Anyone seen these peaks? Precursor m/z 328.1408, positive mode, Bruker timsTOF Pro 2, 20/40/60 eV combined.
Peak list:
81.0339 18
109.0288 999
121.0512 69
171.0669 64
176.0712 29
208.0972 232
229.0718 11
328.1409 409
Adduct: [M+H]+
What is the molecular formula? C16H17N5O3
Predicted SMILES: COC1CC(c2nnc3cnccn23)N(C(=O)c2occc2C)C1
